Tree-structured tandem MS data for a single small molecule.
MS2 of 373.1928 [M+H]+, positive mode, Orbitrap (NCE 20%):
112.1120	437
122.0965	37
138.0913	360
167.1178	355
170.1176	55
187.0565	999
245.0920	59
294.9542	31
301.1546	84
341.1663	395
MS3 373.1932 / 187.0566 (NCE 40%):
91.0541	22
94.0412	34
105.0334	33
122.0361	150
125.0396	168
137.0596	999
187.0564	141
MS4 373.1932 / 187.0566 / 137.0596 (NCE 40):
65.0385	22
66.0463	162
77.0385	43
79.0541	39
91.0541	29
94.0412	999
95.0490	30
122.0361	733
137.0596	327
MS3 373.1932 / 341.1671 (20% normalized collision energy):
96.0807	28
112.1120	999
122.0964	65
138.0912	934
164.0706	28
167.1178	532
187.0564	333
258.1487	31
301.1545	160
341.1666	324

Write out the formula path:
C18H27F2N2O4+, minus C9H18N2O2 gives C9H9F2O2+, minus CF2 gives C8H9O2+
C18H27F2N2O4+, minus CH4O gives C17H23F2N2O3+
{"formula": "C18H26F2N2O4", "smiles": "COc1ccc(CNC(=O)N2CCCC(C)(OC)CC2)cc1OC(F)F"}
